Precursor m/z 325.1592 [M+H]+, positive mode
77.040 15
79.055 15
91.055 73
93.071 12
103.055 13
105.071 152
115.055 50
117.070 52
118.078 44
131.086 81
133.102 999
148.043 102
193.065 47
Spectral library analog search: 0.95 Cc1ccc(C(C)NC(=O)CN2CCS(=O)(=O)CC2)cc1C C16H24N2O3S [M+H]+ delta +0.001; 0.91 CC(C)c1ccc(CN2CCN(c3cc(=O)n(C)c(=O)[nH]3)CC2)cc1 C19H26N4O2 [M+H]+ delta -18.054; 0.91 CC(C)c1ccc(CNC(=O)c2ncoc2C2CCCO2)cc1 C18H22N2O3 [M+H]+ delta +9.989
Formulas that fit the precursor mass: C13H23ClF2N4O (-2.8 ppm), C16H24N2O3S (+3.6 ppm), C13H20N6O4 (-8.3 ppm); 39 CHNOPSFCl formulas within 10 ppm
Assigned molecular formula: C16H24N2O3S
Exercise: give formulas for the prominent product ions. 148.043 C5H10NO2S+, 133.102 C10H13+, 131.086 C10H11+, 118.078 C9H10+, 117.070 C9H9+, 115.055 C9H7+, 105.071 C8H9+, 91.055 C7H7+
Any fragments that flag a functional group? 91.055 = benzyl/tropylium
Anyone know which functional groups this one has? amide, sulfone, tertiary amine, benzene ring
Proposed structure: Cc1cc(C)cc(C(C)NC(=O)CN2CCS(=O)(=O)CC2)c1
Instrument: Bruker timsTOF Pro 2
Energy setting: 20/40/60 eV combined
CCS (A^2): 181.8
